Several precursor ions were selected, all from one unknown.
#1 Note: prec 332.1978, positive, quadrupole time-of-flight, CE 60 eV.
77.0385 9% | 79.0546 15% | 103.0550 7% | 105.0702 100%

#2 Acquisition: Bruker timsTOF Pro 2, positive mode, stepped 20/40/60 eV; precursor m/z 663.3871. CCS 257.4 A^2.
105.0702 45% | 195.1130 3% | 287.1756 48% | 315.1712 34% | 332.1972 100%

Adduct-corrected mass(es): 331.1905 from 332.1978 as [M+H]+, 331.1899 from 663.3871 as [2M+H]+.
Question: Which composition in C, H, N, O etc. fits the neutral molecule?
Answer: C18H25N3O3
Question: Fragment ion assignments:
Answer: from the [M+H]+ precursor, 105.0702 C8H9+; 103.0550 C8H7+; 79.0546 C6H7+; 77.0385 C6H5+
Question: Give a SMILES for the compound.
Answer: Cc1ccc(CN2CC(C(=O)NC(C(N)=O)C(C)C)CC2=O)cc1
